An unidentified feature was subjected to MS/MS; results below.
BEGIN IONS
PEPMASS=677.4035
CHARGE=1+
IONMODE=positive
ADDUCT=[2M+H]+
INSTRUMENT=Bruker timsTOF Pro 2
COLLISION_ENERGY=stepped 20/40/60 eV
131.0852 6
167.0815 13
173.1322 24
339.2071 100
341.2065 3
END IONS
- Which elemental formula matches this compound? C21H26N2O2
- Suggested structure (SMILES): c12cc(C(C)C)ccc1CCCC2NC(=O)CCc1ccc(=O)[nH]c1
- What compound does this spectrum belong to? 3-(6-oxo-1,6-dihydropyridin-3-yl)-N-[(1S)-7-(propan-2-yl)-1,2,3,4-tetrahydronaphthalen-1-yl]propanamide
